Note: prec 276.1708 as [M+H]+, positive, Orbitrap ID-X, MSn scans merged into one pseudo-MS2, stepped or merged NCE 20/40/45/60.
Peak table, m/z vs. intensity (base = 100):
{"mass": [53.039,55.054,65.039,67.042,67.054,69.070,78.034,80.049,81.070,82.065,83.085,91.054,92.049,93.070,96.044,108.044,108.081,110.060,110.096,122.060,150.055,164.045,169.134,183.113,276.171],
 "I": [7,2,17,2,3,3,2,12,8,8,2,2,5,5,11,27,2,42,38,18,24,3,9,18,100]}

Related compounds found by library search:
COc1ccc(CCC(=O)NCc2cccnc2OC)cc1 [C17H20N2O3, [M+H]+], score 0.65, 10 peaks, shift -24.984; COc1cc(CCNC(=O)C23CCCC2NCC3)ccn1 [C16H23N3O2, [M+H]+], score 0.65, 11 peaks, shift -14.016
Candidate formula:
C15H21N3O2
Which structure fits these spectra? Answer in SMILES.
O=C(COCc1ccccn1)NC12CCCC1NCC2
